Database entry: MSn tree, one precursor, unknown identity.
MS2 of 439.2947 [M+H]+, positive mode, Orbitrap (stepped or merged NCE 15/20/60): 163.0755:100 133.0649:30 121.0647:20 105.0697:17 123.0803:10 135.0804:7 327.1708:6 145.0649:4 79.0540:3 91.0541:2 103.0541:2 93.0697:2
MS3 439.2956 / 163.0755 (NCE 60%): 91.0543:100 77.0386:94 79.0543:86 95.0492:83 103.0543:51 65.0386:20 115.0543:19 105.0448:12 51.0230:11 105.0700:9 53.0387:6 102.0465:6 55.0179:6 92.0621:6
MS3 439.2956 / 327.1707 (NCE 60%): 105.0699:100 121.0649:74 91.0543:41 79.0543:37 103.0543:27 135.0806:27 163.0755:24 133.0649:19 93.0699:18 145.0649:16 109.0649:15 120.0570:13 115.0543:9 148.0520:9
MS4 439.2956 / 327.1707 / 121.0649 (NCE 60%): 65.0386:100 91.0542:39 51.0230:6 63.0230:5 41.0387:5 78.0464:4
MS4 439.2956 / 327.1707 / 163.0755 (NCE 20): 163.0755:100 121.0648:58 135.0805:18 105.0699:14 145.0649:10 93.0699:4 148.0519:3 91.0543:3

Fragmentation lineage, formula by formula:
C27H39N2O3+, minus C17H28N2O gives C10H11O2+
C27H39N2O3+, minus C8H16 gives C19H23N2O3+, minus C11H14N2O2 gives C8H9O+
C27H39N2O3+, minus C8H16 gives C19H23N2O3+, minus C9H12N2O gives C10H11O2+
Composition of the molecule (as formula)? C27H38N2O3
Molecule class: Benzene and substituted derivatives / Benzoic acids and derivatives
Known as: Veledimex
Q: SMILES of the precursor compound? CCCC(N(NC(=O)c1cccc(OC)c1CC)C(=O)c1cc(C)cc(C)c1)C(C)(C)C
